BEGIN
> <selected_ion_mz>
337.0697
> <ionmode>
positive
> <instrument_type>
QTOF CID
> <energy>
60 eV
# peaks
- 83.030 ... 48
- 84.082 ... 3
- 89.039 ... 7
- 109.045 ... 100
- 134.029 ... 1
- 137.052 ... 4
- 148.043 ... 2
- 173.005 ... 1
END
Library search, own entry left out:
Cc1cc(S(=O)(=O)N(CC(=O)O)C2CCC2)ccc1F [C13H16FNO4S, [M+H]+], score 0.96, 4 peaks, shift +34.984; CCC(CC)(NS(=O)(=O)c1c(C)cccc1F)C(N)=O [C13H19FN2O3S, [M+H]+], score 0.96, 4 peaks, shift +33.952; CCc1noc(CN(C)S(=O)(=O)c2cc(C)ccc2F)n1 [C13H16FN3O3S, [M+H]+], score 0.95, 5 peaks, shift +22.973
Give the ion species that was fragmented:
[M+H]+
What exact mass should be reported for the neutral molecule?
336.0614
Possible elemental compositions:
C10H22FO5PS2 (-1.8 ppm), C12H17FN2O4S2 (+3.1 ppm), C11H19ClF2O5S (+4.3 ppm), C12H18ClN2O5P (-5.2 ppm), C9H17N6O2PS2 (+9.6 ppm); 116 CHNOPSFCl formulas within 10 ppm
Elemental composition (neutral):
C12H17FN2O4S2
2D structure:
Cc1cccc(F)c1S(=O)(=O)NCCN1CCCS1(=O)=O
